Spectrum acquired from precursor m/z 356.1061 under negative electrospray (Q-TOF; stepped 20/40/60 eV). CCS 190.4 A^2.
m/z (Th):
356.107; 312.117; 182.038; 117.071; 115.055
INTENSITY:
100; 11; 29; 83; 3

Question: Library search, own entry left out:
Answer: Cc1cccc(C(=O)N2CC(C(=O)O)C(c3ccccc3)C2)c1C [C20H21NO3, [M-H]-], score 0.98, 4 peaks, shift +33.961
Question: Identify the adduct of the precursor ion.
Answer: [M-H]-
Question: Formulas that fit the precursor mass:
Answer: C20H20ClNO3 (+0.6 ppm), C16H21FNO5P (-2.1 ppm), C13H22F2NO6P (-5.3 ppm); 86 CHNOPSFCl formulas within 10 ppm
Question: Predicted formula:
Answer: C20H20ClNO3
Question: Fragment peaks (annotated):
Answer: 312.117 C19H19ClNO-; 182.038 C9H9ClNO-; 117.071 C9H9-; 115.055 C9H7-
Question: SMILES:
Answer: Cc1cc(Cl)c(C(=O)N2CC(C(=O)O)C(c3ccccc3)C2)cc1C
